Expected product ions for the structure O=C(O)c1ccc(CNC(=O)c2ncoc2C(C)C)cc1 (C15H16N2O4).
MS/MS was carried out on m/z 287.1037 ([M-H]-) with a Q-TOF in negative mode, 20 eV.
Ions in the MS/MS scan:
80.050 7 C5H6N-
110.061 5 C6H8NO-
134.061 9 C8H8NO-
134.069 2
153.067 17 C7H9N2O2-
215.118 14 C13H15N2O-
243.114 100 C14H15N2O2-
287.104 87 C15H15N2O4-
Ion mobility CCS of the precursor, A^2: 185.8
